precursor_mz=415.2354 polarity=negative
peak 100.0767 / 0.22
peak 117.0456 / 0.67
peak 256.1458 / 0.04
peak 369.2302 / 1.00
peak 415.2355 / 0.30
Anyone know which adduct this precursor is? [M+HCOO]-. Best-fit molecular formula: C21H30N4O2. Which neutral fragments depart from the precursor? CH2O2 (formic acid from the adduct) to 369.2302. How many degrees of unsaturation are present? 9. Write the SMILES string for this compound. CC(C)CC(=O)NCCC(=O)N1CCCC(Cn2cnc3ccccc32)C1. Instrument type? Bruker timsTOF Pro 2. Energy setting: stepped 20/40/60 eV. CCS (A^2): 205.1.
